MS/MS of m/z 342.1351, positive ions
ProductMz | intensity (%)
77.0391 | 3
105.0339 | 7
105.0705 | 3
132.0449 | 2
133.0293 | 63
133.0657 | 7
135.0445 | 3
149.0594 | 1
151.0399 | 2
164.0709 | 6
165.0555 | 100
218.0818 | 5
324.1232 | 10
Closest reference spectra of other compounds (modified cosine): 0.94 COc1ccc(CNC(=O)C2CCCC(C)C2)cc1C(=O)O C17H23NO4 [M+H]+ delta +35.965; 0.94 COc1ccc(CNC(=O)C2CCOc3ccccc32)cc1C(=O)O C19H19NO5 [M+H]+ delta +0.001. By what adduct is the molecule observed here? [M+H]+. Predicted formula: C19H19NO5. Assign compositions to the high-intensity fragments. 324.1232 C19H18NO4+; 165.0555 C9H9O3+; 133.0293 C8H5O2+. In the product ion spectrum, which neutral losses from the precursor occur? H2O (water) to 324.1232. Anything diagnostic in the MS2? 135.0445 = methylenedioxybenzyl or methoxybenzoyl; 105.0339 = benzoyl; 77.0391 = phenyl. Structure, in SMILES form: COc1ccc(CNC(=O)C2COc3ccccc3C2)cc1C(=O)O. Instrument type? Bruker timsTOF Pro 2. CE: 40 eV. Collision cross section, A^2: 179.5.
